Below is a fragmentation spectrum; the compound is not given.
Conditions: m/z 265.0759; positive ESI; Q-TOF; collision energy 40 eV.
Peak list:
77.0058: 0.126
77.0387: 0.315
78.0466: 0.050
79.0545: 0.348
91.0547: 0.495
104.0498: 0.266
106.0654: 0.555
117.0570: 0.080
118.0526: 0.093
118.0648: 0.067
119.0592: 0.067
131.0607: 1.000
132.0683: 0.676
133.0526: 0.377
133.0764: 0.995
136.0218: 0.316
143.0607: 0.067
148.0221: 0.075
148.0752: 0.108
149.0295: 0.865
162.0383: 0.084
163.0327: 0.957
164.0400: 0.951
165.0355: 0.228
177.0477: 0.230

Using [M+H]+, the arithmetic 265.0759 - 1.0073 gives 264.0686 Da for M.
Within 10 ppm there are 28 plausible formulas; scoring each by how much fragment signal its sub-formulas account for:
C11H12N4O2S +2.0 ppm, 99%
C8H13FN4O3S -2.3 ppm, 75%
C13H10F2N2O2 -9.1 ppm, 73%
Fragment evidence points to C11H12N4O2S; deviation +2.0 ppm, 8 rings plus double bonds.
MS2 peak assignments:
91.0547 C7H7+, loss of C4H6N4O2S
79.0545 C6H7+, loss of C5H6N4O2S
78.0466 C6H6+, loss of C5H7N4O2S
77.0387 C6H5+, loss of C5H8N4O2S; phenyl
77.0058 C2H5OS+, loss of C9H8N4O
Suggested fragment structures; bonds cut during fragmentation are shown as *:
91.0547 *c1cccc(C)c1
79.0545 *c1cccc(*)c1
78.0466 *c1cccc(*)c1
77.0387 *c1cccc(*)c1
Conclusion: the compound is COC(=O)CSc1nnnn1-c1cccc(C)c1, formula C11H12N4O2S.
